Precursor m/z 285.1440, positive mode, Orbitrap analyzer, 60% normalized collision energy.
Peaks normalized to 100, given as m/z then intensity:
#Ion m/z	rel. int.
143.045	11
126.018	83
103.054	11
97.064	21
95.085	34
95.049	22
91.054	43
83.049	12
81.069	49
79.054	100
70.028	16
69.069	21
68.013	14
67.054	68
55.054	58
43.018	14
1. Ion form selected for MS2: [M+H]+
2. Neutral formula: C13H20N2O5
3. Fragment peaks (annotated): 126.018 C5H4NO3+; 95.085 C7H11+; 95.049 C6H7O+; 91.054 C7H7+; 81.069 C6H9+; 79.054 C6H7+; 67.054 C5H7+; 55.054 C4H7+
4. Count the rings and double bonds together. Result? 5
5. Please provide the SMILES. COc1cc(C(=O)NC(CCO)C2CCOCC2)on1
